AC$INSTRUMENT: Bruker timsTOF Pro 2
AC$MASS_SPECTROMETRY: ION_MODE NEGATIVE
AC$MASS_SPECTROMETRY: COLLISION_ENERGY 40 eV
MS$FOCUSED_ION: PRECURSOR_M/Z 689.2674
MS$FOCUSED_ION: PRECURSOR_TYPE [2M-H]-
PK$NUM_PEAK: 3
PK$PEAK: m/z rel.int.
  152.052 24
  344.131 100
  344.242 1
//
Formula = C19H20FNO4
Fragments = 344.131 C19H19FNO4-, 152.052 C8H7FNO-
Smiles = c1ccc(C(C)(CC(=O)O)NC(=O)c2cccc(F)c2C)cc1OC
